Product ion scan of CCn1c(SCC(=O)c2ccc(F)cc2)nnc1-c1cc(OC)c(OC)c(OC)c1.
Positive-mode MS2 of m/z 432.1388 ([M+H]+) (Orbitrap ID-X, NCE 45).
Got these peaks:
123.0239, 18 | 194.0813, 45 | 251.0362, 18 | 252.0445, 19 | 266.0598, 18 | 267.0676, 42 | 280.0756, 76 | 294.0912, 72 | 371.1100, 57 | 402.0922, 29 | 404.1078, 63 | 432.1388, 100
